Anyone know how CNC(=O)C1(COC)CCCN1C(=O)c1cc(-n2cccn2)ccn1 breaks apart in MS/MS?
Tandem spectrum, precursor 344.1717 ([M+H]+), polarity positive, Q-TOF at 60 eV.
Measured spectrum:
- 69.046;4 "C3H5N2+"
- 76.019;15 "C5H2N+"
- 82.066;7 "C5H8N+"
- 98.061;3 "C5H8NO+"
- 114.092;5 "C6H12NO+"
- 117.045;7 "C7H5N2+"
- 144.056;100 "C8H6N3+"
- 162.067;3
- 253.108;4 "C14H13N4O+"
